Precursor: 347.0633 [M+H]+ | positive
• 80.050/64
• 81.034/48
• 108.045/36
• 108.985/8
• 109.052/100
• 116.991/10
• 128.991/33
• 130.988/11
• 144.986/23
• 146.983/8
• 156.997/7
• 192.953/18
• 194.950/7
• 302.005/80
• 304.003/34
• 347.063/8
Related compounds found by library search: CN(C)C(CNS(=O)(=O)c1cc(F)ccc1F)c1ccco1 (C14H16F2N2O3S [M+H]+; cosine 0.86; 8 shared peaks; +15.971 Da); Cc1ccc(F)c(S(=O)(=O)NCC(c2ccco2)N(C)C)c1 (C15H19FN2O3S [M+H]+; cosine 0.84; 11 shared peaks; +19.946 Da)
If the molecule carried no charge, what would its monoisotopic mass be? 346.0554
What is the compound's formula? C14H16ClFN2O3S
Annotate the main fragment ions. 302.005 C12H10ClFNO3S+; 128.991 C6H3ClF+; 108.045 C6H6NO+; 81.034 C5H5O+; 80.050 C5H6N+
Detected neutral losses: C2H7N (dimethylamine or ethylamine) to 302.005
Compound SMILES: N(C)(C)C(CNS(=O)(=O)c1ccc(Cl)cc1F)c1ccco1
MS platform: Bruker timsTOF Pro 2
Which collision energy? 20/40/60 eV combined
Collision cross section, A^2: 172.9
